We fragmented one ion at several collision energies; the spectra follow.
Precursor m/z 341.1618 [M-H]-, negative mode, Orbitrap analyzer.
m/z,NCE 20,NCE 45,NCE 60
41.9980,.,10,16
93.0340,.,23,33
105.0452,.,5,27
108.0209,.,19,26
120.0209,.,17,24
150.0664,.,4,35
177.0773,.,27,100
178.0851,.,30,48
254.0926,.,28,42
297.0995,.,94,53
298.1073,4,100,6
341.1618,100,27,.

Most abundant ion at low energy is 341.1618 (C18H21N4O3-); at high energy it is 177.0773 (C8H9N4O-).
Question: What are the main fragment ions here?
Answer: 298.1073 C15H14N4O3-, 297.0995 C15H13N4O3-, 254.0926 C14H12N3O2-, 178.0851 C8H10N4O-, 177.0773 C8H9N4O-, 150.0664 C7H8N3O-, 105.0452 C6H5N2-, 93.0340 C6H5O-
Question: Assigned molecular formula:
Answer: C18H22N4O3
Question: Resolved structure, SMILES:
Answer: CC(C)Oc1ccc(C(=O)Nc2nn(C)c3c2C(C)CC(=O)N3)cc1
